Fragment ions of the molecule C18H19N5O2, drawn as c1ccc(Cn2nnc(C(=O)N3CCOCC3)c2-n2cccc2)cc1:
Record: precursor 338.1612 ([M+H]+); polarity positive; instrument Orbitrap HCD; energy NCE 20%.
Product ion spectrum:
30-100%: 91.0539 [C7H7+]
5-30%: 219.1002,223.0865,338.1606 [C18H20N5O2+],86.0597 [C4H8NO+],88.0754 [C4H10NO+],114.0546 [C5H8NO2+],195.0915,197.1071,241.0970,225.1021,168.0806
